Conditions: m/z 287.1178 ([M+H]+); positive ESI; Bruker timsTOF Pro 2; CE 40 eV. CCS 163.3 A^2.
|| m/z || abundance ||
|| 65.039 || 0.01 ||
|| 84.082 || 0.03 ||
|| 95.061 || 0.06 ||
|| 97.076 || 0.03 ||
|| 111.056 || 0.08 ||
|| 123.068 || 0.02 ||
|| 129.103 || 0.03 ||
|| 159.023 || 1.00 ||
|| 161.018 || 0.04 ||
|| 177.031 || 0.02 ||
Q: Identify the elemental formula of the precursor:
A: C11H19N4O3S+
Q: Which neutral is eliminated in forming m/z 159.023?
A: C6H12N2O
Q: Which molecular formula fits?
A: C11H18N4O3S
Q: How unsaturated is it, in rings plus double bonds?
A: 5
Q: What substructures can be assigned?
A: amide, sulfonamide, pyrazole
Q: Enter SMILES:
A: Cc1n[nH]c(C)c1S(=O)(=O)N(C)CC(=O)NC1CC1
